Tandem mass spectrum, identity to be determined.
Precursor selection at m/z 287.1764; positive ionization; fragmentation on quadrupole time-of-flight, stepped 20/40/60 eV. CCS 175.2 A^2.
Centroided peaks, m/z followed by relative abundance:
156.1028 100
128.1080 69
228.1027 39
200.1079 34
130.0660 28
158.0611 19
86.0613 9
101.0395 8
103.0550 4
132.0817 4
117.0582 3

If [M+H]+ is correct, the neutral compound is 287.1764 - 1.0073 = 286.1691 Da.
Candidate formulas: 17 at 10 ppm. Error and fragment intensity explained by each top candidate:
C14H23FN2O3 -0.5 ppm, 53%
C17H22N2O2 +3.5 ppm, 97%
C7H20F2N8O2 +4.9 ppm, 53%
C14H26N2O2S -8.3 ppm, 53%
C10H19FN8O +8.9 ppm, 48%
best_formula=C17H22N2O2 ppm_error=+3.5 rdbe=8
Diagnostic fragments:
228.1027 C14H14NO2+, loss of C3H9N
200.1079 C13H14NO+, loss of C4H9NO
158.0611 C10H8NO+, loss of C7H15NO
156.1028 C8H14NO2+, loss of C9H9N
130.0660 C9H8N+, loss of C8H15NO2
128.1080 C7H14NO+, loss of C10H9NO
103.0550 C8H7+, loss of C9H16N2O2
101.0395 C8H5+, loss of C9H18N2O2
86.0613 C4H8NO+, loss of C13H15NO
The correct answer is N'-(3-ethynylphenyl)-N'-methyl-N-propylpentanediamide, C17H22N2O2, SMILES C#Cc1cccc(N(C)C(=O)CCCC(=O)NCCC)c1.
